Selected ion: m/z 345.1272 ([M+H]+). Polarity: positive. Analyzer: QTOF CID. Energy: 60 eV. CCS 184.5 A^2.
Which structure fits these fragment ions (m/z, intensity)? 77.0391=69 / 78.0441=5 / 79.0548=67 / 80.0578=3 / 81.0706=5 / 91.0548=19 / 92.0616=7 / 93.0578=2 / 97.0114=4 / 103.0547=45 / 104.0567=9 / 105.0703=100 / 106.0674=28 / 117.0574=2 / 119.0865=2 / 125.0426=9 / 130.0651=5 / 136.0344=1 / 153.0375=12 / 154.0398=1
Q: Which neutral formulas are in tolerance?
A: C13H23F2O6P (-0.3 ppm), C18H20N2O3S (+1.3 ppm), C11H23ClFN4O3P (+5.5 ppm), C10H25ClN6OS2 (-6.0 ppm), C15H21F5OS (-9.9 ppm); 81 CHNOPSFCl formulas within 10 ppm
Q: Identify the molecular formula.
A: C18H20N2O3S
Q: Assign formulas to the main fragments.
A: 105.0703 C8H9+, 79.0548 C6H7+, 77.0391 C6H5+
Q: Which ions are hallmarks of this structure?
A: 77.0391 = phenyl
Q: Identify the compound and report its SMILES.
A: c1cccc(N2CCC(NS(=O)(=O)c3ccc(C)c(C)c3)C2=O)c1
